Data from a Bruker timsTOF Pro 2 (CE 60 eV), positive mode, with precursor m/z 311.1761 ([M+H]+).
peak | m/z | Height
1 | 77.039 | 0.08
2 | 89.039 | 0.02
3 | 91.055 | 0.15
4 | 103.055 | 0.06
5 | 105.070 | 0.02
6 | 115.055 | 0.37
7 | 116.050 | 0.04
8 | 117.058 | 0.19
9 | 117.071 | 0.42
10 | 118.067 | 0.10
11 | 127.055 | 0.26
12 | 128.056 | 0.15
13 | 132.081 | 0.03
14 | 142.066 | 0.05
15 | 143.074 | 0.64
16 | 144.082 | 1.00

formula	C19H22N2O2
precursor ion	C19H23N2O2+
fragments	144.082 C10H10N+; 143.074 C10H9N+; 127.055 C10H7+; 118.067 C8H8N+; 117.071 C9H9+; 117.058 C8H7N+; 115.055 C9H7+; 91.055 C7H7+
smiles	OC(CNCCc1c[nH]c2ccccc12)COc1ccccc1
